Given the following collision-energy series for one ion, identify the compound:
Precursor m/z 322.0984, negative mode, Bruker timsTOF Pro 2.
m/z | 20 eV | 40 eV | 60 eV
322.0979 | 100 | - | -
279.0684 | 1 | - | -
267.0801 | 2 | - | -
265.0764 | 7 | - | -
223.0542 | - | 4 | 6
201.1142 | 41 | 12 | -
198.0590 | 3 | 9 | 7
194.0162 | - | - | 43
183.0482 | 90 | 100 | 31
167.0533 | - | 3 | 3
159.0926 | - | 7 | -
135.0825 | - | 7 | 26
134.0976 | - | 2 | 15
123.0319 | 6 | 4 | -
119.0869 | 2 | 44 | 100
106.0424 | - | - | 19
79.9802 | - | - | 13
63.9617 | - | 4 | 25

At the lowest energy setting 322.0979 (C13H16N5O3S-) is the base peak; at the highest, 119.0869 (C9H11-) is.
What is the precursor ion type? [M-H]-. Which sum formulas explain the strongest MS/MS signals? 183.0482 C9H11O2S-; 119.0869 C9H11-; 79.9802 H2NO2S-; 63.9617 O2S-. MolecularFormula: C13H17N5O3S. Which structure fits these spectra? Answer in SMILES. CCCc1ccc(S(=O)(=O)Nc2[nH]nnc2C(=O)NC)cc1.
